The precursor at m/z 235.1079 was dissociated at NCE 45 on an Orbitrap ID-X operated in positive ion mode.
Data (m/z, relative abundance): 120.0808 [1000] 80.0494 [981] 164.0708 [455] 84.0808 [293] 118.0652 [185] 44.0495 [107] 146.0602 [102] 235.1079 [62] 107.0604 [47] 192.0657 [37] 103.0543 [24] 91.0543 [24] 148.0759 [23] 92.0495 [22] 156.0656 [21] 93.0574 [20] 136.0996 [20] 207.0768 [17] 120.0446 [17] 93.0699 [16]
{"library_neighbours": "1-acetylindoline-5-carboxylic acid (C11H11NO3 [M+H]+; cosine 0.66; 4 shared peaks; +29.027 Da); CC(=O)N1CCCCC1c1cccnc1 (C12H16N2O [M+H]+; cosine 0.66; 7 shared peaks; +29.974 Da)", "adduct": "[M+H]+", "neutral_mass": "234.1004", "candidate_formulas": "C12H14N2O3 (+0.8 ppm), C10H16F2N2S (+1.7 ppm), C9H15FN2O4 (-4.1 ppm), C7H15ClN6O (+4.4 ppm)", "formula": "C12H14N2O3", "fragments": "164.0708 C9H10NO2+, 120.0808 C8H10N+, 80.0494 C5H6N+", "groups": "carboxylic acid; lactam; pyridine", "smiles": "CCN1C(=O)CC(C(=O)O)C1c1cccnc1"}
